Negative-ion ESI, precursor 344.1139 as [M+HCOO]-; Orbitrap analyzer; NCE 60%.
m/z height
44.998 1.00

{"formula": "C17H17NO4", "smiles": "OC1COCC(N2c3ccccc3Oc3ccccc32)C1O"}
